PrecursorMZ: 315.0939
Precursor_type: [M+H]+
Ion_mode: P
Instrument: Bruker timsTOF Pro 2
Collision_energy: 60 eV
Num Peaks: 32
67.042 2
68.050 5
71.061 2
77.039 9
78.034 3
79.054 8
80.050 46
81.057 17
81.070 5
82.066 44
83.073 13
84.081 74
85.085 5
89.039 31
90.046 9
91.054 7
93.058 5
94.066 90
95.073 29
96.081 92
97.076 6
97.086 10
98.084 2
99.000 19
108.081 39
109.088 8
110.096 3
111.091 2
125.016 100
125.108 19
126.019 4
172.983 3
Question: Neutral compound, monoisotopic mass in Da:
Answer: 314.0856
Question: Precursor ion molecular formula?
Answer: C14H20ClN2O2S+
Question: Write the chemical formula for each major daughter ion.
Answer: 125.016 C7H6Cl+; 96.081 C6H10N+; 94.066 C6H8N+
Question: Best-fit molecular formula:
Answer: C14H19ClN2O2S
Question: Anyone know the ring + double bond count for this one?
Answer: 6
Question: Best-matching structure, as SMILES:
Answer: Cc1cccc(S(=O)(=O)N2CCCC3CNCC32)c1Cl
Question: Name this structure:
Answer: (4aS,7aS)-1-(2-chloro-3-methylbenzenesulfonyl)-octahydro-1H-pyrrolo[3,4-b]pyridine
